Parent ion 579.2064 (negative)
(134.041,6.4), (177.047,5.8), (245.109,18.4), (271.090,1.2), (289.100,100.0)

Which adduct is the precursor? [2M-H]-. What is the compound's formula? C15H15FN2O3. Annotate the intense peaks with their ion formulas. 289.100 C15H14FN2O3-, 245.109 C14H14FN2O-, 134.041 C8H5FN-. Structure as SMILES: O=C(O)C1CCCN(C(=O)c2cc3c(F)cccc3[nH]2)C1. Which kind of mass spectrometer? Bruker timsTOF Pro 2. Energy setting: stepped 20/40/60 eV. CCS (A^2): 231.2.
